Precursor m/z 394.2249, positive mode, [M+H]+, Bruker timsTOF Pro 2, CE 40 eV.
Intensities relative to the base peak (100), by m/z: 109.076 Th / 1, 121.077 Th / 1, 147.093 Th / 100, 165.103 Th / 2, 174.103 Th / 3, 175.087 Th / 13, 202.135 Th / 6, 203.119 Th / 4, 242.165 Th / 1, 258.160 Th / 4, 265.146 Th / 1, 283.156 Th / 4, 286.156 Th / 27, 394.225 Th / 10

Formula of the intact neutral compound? C22H27N5O2. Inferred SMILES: Cc1cccc(NC(=O)C2CCCN(C(=O)c3cc(N4CCCC4)ccn3)C2)n1.
